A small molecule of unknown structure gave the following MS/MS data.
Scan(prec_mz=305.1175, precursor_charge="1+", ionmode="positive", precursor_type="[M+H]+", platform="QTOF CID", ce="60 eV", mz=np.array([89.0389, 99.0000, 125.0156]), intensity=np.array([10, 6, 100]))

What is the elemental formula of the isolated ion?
C15H18ClN4O+
Assign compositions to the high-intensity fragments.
125.0156 C7H6Cl+, 89.0389 C7H5+
Note: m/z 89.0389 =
C7H5+
Product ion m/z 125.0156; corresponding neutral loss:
C8H12N4O
What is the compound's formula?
C15H17ClN4O
Total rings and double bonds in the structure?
9
Key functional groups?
amide, secondary amine, benzene ring, piperazine, pyrazole, aryl chloride
Structure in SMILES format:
c1ccc(Cn2cc(C(=O)N3CCNCC3)cn2)c(Cl)c1
